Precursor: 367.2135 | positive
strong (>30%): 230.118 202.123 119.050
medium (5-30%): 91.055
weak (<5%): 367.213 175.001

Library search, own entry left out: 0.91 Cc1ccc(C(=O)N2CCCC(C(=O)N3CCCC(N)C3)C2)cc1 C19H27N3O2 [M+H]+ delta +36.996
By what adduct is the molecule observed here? [M+H]+
Formula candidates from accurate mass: C21H26N4O2 (+1.8 ppm), C11H27FN10OS (-3.2 ppm), C19H25F3N4 (+8.4 ppm), C17H22N10 (+9.1 ppm); 42 CHNOPSFCl formulas within 10 ppm
Q: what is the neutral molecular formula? C21H26N4O2
Suggested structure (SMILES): Cc1cc(CNC(=O)C2CCCCN2C(=O)c2ccccc2C)nc(C)n1
Name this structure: N-[(2,6-dimethylpyrimidin-4-yl)methyl]-1-(2-methylbenzoyl)piperidine-2-carboxamide
Which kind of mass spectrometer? Bruker timsTOF Pro 2
CE: stepped 20/40/60 eV
CCS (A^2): 186.6
